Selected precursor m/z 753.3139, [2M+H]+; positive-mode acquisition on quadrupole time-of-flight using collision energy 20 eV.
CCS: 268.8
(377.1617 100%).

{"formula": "C21H20N4O3", "precursor_ion": "C42H41N8O6+", "smiles": "C1C(CC2COCC(=O)N2)c2ccccc2N1C(=O)c1ccc2[nH]ncc2c1"}
